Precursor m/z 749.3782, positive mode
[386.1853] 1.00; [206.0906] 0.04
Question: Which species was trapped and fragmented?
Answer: [2M+Na]+
Question: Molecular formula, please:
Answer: C22H25N3O2
Question: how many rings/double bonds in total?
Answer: 12
Question: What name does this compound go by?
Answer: N-(1-{[1,1'-biphenyl]-4-yl}ethyl)-3-[5-(propan-2-yl)-1,3,4-oxadiazol-2-yl]propanamide
Question: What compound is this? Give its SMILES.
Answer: CC(C)c1nnc(CCC(=O)NC(C)c2ccc(-c3ccccc3)cc2)o1
Question: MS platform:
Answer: Bruker timsTOF Pro 2
Question: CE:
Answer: 60 eV
Question: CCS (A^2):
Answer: 267.5
